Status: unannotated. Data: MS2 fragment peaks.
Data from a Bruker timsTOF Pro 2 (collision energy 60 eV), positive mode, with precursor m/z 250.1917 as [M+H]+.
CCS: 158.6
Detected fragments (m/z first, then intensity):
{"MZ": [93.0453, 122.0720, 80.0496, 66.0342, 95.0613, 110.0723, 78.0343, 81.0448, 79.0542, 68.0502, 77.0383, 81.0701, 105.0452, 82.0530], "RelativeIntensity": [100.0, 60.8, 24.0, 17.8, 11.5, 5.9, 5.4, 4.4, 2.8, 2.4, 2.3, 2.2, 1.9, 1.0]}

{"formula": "C14H23N3O", "smiles": "C(C)(C)(C)C1OCCC1CNc1nccc(C)n1"}
